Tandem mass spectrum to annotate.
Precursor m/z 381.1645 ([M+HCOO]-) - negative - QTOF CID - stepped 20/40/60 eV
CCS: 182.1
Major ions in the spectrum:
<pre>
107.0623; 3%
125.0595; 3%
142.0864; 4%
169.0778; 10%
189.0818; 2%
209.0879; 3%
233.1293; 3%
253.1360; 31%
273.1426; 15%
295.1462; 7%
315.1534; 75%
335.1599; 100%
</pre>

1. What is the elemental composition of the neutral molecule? C15H23F3N2O3
2. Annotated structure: C1CC(C(F)(F)F)N(C(=O)CC2CCOCC2)CC1NC(C)=O
